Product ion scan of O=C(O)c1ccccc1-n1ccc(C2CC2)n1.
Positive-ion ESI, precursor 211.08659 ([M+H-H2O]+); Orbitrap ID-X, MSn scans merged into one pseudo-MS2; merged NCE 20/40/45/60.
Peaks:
BEGIN PEAKS
211.08655   100 [C13H11N2O+],
89.03845   13 [C7H5+],
116.04936   12,
166.06505   10 [C12H8N+],
129.06965   7,
140.04936   6 [C10H6N+],
167.07287   6 [C12H9N+]
END PEAKS
